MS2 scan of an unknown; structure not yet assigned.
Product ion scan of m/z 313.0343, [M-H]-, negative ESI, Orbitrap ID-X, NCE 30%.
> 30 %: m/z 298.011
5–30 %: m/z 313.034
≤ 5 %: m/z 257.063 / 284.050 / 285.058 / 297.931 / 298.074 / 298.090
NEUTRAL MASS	314.0427
PRECURSOR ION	C16H9O7-
FRAGMENTS	298.011 C15H6O7-
NEUTRAL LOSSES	CH3 (a methyl radical) to 298.011
FORMULA	C16H10O7
RDBE	12
CLASS	Coumestans
NP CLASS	Shikimates and Phenylpropanoids; Isoflavonoids; Coumestan
GROUPS	phenol; methoxy; benzene ring; furan
SMILES	COc1cc(O)c2c(c1)oc(=O)c1c3cc(O)c(O)cc3oc21
NAME	Wedelolactone
